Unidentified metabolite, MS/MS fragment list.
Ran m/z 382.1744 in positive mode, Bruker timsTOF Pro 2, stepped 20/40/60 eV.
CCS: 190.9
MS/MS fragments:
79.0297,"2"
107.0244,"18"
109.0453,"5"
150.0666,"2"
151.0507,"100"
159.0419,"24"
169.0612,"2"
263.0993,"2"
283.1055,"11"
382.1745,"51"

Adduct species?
[M+H]+
Proposed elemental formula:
C19H22F3N3O2
Structural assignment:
C(c1cccc(C(F)(F)F)c1)N(CC(C)C)C(=O)c1cn2c(n1)COCC2
Which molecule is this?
N-(2-methylpropyl)-N-{[3-(trifluoromethyl)phenyl]methyl}-5H,6H,8H-imidazo[2,1-c][1,4]oxazine-2-carboxamide
